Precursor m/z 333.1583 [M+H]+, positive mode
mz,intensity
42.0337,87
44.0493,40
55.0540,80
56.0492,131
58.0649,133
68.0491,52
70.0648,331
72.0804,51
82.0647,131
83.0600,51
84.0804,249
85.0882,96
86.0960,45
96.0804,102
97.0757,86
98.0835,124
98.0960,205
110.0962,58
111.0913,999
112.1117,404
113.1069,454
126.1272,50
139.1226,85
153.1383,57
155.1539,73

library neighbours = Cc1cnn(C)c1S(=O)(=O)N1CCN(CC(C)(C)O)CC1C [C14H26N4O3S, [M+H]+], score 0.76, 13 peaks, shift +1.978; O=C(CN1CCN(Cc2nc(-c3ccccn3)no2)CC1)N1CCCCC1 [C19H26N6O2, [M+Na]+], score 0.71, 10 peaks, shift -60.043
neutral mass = 332.1518
candidate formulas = C8H25ClN8O2S (+0.2 ppm), C11H26FN2O6P (-0.7 ppm), C13H24N4O4S (-2.4 ppm), C14H25N2O5P (+2.8 ppm); 25 CHNOPSFCl formulas within 5 ppm
formula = C13H24N4O4S
precursor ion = C13H25N4O4S+
fragments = 113.1069 C6H13N2+, 112.1117 C7H14N+, 111.0913 C6H11N2+, 98.0960 C6H12N+, 84.0804 C5H10N+, 70.0648 C4H8N+, 58.0649 C3H8N+, 56.0492 C3H6N+
smiles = O=S(=O)(c1c(N)noc1C)N1CCN(CC(C)(C)O)C(C)C1
instrument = Orbitrap ID-X
collision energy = NCE 60
